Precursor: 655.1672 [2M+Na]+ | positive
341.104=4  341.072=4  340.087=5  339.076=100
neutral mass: 316.0882
formula: C16H16N2O3S
instrument: Bruker timsTOF Pro 2
collision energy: 20 eV
